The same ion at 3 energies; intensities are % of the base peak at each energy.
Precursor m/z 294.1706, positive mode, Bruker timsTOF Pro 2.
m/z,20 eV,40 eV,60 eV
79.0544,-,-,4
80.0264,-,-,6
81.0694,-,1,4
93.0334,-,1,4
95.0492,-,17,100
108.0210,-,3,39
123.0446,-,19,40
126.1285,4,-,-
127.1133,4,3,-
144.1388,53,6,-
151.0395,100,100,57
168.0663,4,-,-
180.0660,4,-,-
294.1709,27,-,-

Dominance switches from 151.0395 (C8H7O3+) to 95.0492 (C6H7O+) across the collision energy range.
Question: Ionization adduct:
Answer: [M+H]+
Question: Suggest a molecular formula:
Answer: C16H23NO4
Question: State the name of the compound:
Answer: 2-hydroxy-5-methoxy-N-[2-(2-methyloxan-4-yl)ethyl]benzamide
Question: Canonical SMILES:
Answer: COc1ccc(O)c(C(=O)NCCC2CCOC(C)C2)c1
